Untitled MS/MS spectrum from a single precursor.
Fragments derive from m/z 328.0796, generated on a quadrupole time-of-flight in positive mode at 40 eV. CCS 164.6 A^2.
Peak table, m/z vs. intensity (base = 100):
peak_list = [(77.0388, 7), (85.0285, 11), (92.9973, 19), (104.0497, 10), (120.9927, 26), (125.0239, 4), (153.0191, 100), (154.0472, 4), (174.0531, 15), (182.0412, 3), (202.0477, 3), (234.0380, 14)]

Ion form [M+H]+; neutral M computed as 328.0796 - 1.0073 = 327.0723.
Even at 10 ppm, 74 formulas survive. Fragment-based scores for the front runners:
C10H10FN7O5 -1.3 ppm, 100%
C15H12F3NO4 +1.5 ppm, 100%
C13H9N7O4 +2.2 ppm, 100%
C13H17N3O3S2 +3.6 ppm, 100%
C15H12F3NO4 and C13H9N7O4 tie on the fragments. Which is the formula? C15H12F3NO4 (+1.5 ppm, RDBE 9).
Interpretation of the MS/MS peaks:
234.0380 C9H7F3NO3+, loss of C6H6O
174.0531 C8H7F3N+, loss of C7H6O4
153.0191 C7H5O4+, loss of C8H8F3N
104.0497 C7H6N+, loss of C8H7F3O4
92.9973 C5HO2+, loss of C10H12F3NO2
85.0285 C4H5O2+, loss of C11H8F3NO2
77.0388 C6H5+, loss of C9H8F3NO4; phenyl
Cleavage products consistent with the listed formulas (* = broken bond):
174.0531 *N(CC(F)(F)F)c1ccccc1
153.0191 *C(=O)c1cc(C(=O)OC)co1
104.0497 *CN(*)c1ccccc1
77.0388 *c1ccccc1
Our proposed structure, COC(=O)c1coc(C(=O)N(CC(F)(F)F)c2ccccc2)c1, matches the formula C15H12F3NO4.
